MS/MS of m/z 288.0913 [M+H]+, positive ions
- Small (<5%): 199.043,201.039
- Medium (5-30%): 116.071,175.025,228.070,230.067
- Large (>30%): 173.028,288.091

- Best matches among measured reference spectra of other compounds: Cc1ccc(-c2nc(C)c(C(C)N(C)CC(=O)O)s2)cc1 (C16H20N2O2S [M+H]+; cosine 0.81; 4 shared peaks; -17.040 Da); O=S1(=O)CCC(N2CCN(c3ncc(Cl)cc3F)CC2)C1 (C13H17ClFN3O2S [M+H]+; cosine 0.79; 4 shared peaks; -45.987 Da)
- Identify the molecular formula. C12H15ClFN3O2
- Annotate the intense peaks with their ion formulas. 228.070 C10H12ClFN3+, 173.028 C7H7ClFN2+, 116.071 C5H10NO2+
- What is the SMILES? COC(=O)CN1CCN(c2ncc(Cl)cc2F)CC1
- Compound: methyl 2-[4-(5-chloro-3-fluoropyridin-2-yl)piperazin-1-yl]acetate
- Which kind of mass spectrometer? Bruker timsTOF Pro 2
- Energy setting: 20 eV
- Collision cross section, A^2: 163.2
